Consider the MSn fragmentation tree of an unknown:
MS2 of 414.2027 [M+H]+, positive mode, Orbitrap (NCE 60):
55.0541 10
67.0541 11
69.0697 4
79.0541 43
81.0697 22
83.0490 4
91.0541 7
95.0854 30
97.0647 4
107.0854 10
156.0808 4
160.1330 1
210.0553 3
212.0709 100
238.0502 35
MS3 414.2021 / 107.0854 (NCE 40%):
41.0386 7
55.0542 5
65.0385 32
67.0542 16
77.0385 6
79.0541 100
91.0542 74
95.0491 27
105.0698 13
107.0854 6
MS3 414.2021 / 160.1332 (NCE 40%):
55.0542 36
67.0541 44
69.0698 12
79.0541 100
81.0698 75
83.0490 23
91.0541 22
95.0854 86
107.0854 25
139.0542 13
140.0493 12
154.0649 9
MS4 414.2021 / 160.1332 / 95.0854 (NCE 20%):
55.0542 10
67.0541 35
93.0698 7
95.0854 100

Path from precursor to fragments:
C22H28N3O5+, minus C14H17N3O5 gives C8H11+
C22H28N3O5+, minus C14H10N2O3 gives C8H18NO2+, minus CH7NO2 gives C7H11+
{"formula": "C22H27N3O5", "smiles": "NC(=O)c1ccccc1Oc1ccc(NC(=O)NC(CCO)C2CCOCC2)cc1"}
